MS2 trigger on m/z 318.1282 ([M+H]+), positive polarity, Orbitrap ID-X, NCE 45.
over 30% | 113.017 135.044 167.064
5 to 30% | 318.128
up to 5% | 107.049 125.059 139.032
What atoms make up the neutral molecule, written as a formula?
C16H19N3O2S
Proposed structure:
COc1cccc(C(=O)NCC2CCCN2c2nccs2)c1
